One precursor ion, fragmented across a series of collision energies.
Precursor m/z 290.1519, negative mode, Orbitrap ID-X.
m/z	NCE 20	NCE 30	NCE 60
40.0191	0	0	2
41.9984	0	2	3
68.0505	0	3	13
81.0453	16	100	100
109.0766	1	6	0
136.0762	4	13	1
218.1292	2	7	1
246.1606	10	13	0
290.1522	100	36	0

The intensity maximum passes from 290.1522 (C15H20N3O3-) at low energy to 81.0453 (C4H5N2-) at high energy.
1. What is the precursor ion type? [M-H]-
2. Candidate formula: C15H21N3O3
3. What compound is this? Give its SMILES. CCn1nc(C)cc1C(=O)N1CCC2(CC1)CC2C(=O)O
